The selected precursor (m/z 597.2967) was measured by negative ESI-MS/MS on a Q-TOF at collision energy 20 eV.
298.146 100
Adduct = [2M-H]-
Neutral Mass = 299.1521
Formula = C18H21NO3
Fragments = 298.146 C18H20NO3-
Rdbe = 9
